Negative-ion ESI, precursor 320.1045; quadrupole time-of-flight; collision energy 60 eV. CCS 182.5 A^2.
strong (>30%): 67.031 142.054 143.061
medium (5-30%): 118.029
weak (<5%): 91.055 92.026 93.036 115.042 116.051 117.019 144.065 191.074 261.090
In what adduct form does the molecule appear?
[M-H]-
Molecular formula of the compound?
C18H15N3O3
Inferred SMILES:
COC(=O)c1ccc(NC(=O)c2ccc(-n3cccn3)cc2)cc1
